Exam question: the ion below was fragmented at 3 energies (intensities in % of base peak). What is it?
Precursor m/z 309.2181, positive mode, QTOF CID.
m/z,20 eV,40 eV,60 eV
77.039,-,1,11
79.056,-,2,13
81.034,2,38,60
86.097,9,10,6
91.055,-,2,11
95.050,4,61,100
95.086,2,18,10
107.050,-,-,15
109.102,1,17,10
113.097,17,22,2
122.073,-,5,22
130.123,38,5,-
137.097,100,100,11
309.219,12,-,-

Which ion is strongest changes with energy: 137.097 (C9H13O+) at the low end, 95.050 (C6H7O+) at the high end.
ADDUCT	[M+H]+
FORMULA	C17H28N2O3
SMILES	CC(NC(=O)NC(c1ccco1)C(C)(C)C)C1CCOCC1
